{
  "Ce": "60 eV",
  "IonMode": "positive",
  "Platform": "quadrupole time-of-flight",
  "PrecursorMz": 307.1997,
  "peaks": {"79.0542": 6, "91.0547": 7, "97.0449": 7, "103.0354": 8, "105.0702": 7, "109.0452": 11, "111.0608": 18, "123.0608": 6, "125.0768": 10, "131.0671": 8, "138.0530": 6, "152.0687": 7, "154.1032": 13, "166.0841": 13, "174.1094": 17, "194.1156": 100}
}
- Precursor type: [M+H]+
- Computed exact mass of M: 306.1919
- So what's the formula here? C15H25F3N2O
- MS2 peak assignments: 194.1156 C9H15F3N+, 174.1094 C9H14F2N+, 166.0841 C7H11F3N+, 154.1032 C9H13FN+, 111.0608 C7H8F+
- What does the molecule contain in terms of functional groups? amide; tertiary amine; piperidine; trifluoromethyl
- Structural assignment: C(C(=O)NC1CCCC1)N1CCC(C(F)(F)F)C(C)(C)C1
- Compound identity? N-cyclopentyl-2-[3,3-dimethyl-4-(trifluoromethyl)piperidin-1-yl]acetamide
